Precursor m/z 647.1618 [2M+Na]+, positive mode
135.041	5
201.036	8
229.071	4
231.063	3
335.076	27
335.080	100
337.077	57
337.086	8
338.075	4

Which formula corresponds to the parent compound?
C14H17ClN2O4
In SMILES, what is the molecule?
O(CC)c1cc(Cl)ccc1C(=O)N1CCC(O)(C(N)=O)C1
MS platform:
Bruker timsTOF Pro 2
Energy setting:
40 eV
